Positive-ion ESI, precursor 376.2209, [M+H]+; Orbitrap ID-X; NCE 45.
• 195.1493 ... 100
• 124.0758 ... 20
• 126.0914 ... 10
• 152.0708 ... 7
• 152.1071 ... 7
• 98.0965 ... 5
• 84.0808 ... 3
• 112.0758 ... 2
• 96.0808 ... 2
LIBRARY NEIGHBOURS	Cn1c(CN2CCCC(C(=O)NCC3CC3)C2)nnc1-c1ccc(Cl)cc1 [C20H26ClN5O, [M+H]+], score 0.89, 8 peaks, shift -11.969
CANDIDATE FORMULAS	C18H28F3N3O2 (+0.7 ppm), C20H32ClF2NO (-1.1 ppm), C10H27F2N9O4 (-4.8 ppm); 20 CHNOPSFCl formulas within 5 ppm
FORMULA	C18H28F3N3O2
PRECURSOR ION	C18H29F3N3O2+
SMILES	O=C(NCC1CC1)C1CCCN(CC(=O)N2CCCC(C(F)(F)F)C2)C1
